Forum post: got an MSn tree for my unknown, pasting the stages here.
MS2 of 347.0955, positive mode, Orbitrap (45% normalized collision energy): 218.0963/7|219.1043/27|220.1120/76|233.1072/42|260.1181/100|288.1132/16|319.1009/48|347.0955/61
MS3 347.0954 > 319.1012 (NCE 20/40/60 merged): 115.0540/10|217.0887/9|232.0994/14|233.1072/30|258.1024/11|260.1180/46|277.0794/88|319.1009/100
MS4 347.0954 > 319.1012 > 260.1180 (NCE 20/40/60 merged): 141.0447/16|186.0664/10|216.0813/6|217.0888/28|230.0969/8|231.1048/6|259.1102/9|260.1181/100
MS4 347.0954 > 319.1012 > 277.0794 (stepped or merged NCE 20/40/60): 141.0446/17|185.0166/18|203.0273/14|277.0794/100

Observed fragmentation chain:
C19H15N4OS+ -(CO)-> C18H15N4S+ -(CHNS)-> C17H14N3+
C19H15N4OS+ -(CO)-> C18H15N4S+ -(CH2N2)-> C17H13N2S+
{"adduct": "[M+H]+", "formula": "C19H14N4OS", "smiles": "s1cnnc1NC(=O)c1cc(-c2ccccc2C)nc2ccccc12", "name": "2-(2-methylphenyl)-N-(1,3,4-thiadiazol-2-yl)quinoline-4-carboxamide"}
